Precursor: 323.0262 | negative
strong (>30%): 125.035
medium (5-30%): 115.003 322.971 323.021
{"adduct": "[M-H]-", "formula": "C14H13ClN2O3S", "smiles": "COc1ccc2c(Cl)c(C(=O)NNC(=O)C3CC3)sc2c1", "instrument": "Orbitrap ID-X", "collision_energy": "20% (normalized)"}
